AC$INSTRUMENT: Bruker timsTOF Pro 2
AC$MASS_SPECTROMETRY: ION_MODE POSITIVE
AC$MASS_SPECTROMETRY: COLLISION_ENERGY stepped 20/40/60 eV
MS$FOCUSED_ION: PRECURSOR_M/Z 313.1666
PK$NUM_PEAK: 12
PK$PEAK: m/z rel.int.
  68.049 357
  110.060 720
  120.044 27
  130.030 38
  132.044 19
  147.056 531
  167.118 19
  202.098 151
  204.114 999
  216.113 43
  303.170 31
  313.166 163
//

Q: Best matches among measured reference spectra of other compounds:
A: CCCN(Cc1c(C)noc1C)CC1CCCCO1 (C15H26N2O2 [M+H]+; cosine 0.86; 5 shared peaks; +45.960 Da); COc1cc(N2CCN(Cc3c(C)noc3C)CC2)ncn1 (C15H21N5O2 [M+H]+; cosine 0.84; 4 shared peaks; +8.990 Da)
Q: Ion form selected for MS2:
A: [M+H]+
Q: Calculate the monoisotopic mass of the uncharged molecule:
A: 312.1586
Q: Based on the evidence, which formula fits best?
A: C17H20N4O2
Q: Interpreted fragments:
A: 204.114 C11H14N3O+; 147.056 C8H7N2O+; 110.060 C6H8NO+
Q: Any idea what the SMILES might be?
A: C(c1nc2ccccc2c(=O)[nH]1)N(CC)Cc1c(C)noc1C
